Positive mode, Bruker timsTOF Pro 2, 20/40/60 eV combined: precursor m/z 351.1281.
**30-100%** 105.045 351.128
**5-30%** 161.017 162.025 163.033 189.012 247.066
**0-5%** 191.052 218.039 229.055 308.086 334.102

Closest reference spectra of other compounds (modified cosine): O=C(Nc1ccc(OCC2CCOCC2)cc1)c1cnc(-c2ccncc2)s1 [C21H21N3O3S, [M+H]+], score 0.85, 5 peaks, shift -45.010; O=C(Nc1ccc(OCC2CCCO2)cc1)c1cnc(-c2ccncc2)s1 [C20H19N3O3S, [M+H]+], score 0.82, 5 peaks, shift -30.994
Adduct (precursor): [M+H]+
Suggest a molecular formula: C19H18N4OS
What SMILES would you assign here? NC1CN(C(=O)c2cnc(-c3ccncc3)s2)CC1c1ccccc1
